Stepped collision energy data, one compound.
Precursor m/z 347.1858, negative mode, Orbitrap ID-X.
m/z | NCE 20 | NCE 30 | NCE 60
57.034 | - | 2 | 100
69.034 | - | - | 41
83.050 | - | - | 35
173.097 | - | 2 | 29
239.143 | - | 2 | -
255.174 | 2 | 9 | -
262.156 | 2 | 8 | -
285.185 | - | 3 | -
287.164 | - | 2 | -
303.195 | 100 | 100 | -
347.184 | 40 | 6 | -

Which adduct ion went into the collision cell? [M-H]-. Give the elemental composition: C20H28O5. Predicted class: Prenol lipids / Terpene lactones. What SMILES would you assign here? O=C(CC1C(=C)CCC2C(C)(CO)C(O)CCC12C)C1=CCOC1=O.
